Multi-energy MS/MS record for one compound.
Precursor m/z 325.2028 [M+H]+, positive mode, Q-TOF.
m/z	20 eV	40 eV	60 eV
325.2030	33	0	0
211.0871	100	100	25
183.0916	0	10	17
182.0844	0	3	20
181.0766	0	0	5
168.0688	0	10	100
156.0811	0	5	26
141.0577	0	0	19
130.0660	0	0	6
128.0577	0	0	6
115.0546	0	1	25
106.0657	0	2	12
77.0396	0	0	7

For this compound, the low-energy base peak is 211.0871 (C13H11N2O+) and the high-energy base peak is 168.0688 (C11H8N2+).
formula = C19H24N4O
smiles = CN1CCC(NC(=O)c2ccc(N(C)c3ccccc3)nc2)CC1
